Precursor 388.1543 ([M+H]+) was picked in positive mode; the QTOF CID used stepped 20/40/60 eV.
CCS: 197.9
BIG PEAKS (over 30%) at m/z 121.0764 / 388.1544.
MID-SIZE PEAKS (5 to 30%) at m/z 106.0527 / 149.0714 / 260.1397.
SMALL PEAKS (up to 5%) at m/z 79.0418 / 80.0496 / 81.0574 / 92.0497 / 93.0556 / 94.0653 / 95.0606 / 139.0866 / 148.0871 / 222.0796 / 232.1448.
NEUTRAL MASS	387.1462
PRECURSOR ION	C19H23ClN5O2+
FRAGMENTS	260.1397 C14H18N3O2+, 149.0714 C8H9N2O+, 121.0764 C7H9N2+, 106.0527 C6H6N2+, 94.0653 C6H8N+
FORMULA	C19H22ClN5O2
RDBE	11
GROUPS	amide, aniline nitrogen, pyridine, piperidine, aryl chloride
SMILES	CN(C)c1ccnc(C(=O)N2CCCC(C(=O)Nc3ccc(Cl)cn3)C2)c1
